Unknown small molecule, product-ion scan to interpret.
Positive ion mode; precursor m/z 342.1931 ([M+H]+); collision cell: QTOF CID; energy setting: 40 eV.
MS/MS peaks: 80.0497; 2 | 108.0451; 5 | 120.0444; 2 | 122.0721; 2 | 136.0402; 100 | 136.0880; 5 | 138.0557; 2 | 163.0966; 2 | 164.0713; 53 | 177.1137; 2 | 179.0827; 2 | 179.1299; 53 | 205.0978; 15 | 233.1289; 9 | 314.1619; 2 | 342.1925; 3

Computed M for [M+H]+: 342.1931 - 1.0073 = 341.1858
Of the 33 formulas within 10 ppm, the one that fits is C18H23N5O2 (+1.9 ppm, RDBE 10).
Diagnostic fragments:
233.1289 C13H17N2O2+, loss of C5H7N3
205.0978 C11H13N2O2+, loss of C7H11N3
179.1299 C9H15N4+, loss of C9H9NO2
164.0713 C9H10NO2+, loss of C9H14N4
136.0402 C7H6NO2+, loss of C11H18N4
Matched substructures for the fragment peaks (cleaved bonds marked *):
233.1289 *CCN(CC*)C(=O)c1ccc(C)nc1OCC
179.1299 *N1CCN(c2ccnc(C)n2)CC1
164.0713 *C(=O)c1ccc(C)nc1OCC
136.0402 *Oc1nc(C)ccc1C(*)=O
Candidate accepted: CCOc1nc(C)ccc1C(=O)N1CCN(c2ccnc(C)n2)CC1, C18H23N5O2.
